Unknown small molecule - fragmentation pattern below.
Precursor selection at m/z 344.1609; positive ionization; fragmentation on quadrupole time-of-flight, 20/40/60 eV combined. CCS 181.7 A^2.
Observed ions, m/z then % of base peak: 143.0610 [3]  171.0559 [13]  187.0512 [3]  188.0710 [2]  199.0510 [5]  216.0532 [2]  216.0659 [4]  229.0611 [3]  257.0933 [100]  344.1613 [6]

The [M+H]+ assignment implies a neutral mass of 344.1609 - 1.0073 = 343.1536 Da.
Formula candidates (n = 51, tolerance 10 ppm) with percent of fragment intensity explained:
C9H23FN7O4P +0.9 ppm, 98%
C18H21N3O4 +1.2 ppm, 100%
C16H26NO5P -3.6 ppm, 96%
C16H18FN7O -6.0 ppm, 98%
The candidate C18H21N3O4 wins on explained fragment intensity; error +1.2 ppm, RDBE 10.
How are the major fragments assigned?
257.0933 C14H13N2O3+, loss of morpholine (C4H9NO)
199.0510 C11H7N2O2+, loss of C7H15NO2
171.0559 C10H7N2O+, loss of C8H15NO3
Observed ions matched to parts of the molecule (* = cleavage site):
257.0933 *C(=O)c1cn(C)nc1-c1ccc2c(c1)OCCCO2
Pretty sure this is 4-[3-(3,4-dihydro-2H-1,5-benzodioxepin-7-yl)-1-methyl-1H-pyrazole-4-carbonyl]morpholine, C18H21N3O4, SMILES c1(-c2nn(C)cc2C(=O)N2CCOCC2)ccc2c(c1)OCCCO2.
